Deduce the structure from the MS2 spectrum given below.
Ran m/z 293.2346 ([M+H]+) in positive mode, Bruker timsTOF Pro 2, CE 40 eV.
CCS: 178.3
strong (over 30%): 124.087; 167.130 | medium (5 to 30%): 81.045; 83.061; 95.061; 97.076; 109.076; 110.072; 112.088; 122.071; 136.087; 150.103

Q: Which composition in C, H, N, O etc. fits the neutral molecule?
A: C16H28N4O
Q: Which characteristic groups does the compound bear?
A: amide; aniline nitrogen; piperazine; pyrazole
Q: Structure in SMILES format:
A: CCCC(CCC)C(=O)N1CCN(c2cnn(C)c2)CC1
